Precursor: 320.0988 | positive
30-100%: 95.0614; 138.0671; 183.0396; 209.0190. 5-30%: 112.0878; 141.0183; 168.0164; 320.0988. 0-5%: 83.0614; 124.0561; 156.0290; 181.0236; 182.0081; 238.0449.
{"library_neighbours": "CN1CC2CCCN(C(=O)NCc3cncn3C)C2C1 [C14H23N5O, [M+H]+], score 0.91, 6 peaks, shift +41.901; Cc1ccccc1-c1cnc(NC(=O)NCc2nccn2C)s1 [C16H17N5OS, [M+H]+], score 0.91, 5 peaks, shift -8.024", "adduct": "[M+H]+", "formula": "C14H14FN5OS", "smiles": "Cc1cc2sc(NC(=O)NCc3ccnn3C)nc2cc1F", "instrument": "Bruker timsTOF Pro 2", "collision_energy": "20/40/60 eV combined"}
